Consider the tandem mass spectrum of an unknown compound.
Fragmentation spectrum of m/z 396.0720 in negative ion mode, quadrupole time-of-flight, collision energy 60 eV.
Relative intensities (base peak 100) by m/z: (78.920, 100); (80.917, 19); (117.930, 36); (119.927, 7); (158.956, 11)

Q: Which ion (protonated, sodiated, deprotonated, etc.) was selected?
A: [M-H]-
Q: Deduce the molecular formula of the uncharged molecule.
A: C20H20BrN3O
Q: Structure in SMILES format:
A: Cc1n[nH]c(C(=O)N2CCCC2Cc2cccc3ccccc23)c1Br
